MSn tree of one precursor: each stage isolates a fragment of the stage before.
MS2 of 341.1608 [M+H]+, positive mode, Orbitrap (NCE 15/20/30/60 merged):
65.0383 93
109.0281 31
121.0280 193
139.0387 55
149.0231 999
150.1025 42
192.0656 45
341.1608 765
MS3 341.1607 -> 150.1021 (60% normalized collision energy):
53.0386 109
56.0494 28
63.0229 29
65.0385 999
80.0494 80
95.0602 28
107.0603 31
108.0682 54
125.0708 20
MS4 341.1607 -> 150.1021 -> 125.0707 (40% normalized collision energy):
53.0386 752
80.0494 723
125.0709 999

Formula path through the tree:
C18H21N4O3+ -(C10H9NO3)-> C8H12N3+
1. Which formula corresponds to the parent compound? C18H20N4O3
2. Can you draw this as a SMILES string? c1cc2c(cc1C(=O)N1CCN(Cc3ncc(C)cn3)CC1)OCO2
